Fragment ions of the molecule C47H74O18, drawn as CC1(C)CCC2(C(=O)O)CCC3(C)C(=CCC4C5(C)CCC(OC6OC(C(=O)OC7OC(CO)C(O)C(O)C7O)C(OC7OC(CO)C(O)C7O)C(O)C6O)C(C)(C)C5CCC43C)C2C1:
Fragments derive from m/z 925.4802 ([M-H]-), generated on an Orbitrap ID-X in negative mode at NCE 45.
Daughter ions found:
MAJOR [above 30% of base peak]: 59.0132 [C2H3O2-] / 71.0133 [C3H3O2-] / 89.0238 [C3H5O3-]
MODERATE [5-30%]: 569.3823
